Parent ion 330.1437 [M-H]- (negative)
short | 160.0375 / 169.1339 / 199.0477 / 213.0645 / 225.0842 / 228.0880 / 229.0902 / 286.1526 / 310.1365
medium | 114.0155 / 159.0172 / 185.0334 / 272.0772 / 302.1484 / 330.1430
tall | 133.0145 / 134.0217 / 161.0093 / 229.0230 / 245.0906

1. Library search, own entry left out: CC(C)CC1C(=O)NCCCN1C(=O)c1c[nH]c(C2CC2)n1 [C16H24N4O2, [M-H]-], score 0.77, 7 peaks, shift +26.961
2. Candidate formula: C15H20F3N3O2
3. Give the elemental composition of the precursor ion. C15H19F3N3O2-
4. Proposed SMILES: C(C)(C)CC1C(=O)NCCCN1C(=O)c1c[nH]c(C(F)(F)F)c1
5. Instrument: Bruker timsTOF Pro 2
6. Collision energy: 40 eV
7. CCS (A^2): 174.8
